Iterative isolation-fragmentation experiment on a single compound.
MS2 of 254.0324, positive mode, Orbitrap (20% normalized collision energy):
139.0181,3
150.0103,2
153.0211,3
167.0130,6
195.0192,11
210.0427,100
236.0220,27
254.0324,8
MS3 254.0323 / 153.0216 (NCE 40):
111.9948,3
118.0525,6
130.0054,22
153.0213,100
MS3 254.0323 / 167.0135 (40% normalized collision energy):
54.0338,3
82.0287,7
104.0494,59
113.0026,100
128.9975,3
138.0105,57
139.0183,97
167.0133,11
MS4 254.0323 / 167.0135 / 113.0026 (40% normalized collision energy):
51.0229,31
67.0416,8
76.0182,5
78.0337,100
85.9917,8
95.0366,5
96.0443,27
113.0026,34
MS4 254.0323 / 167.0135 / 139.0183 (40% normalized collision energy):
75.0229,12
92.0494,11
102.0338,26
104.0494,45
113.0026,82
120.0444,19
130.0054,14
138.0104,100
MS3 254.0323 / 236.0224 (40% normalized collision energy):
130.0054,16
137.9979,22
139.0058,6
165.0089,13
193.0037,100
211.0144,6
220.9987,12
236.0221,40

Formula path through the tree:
C10H9ClN3O3+, minus H2O gives C10H7ClN3O2+
adduct	[M+H]+
formula	C10H8ClN3O3
smiles	c1(C(=O)O)cc(OC)nn1-c1ncccc1Cl
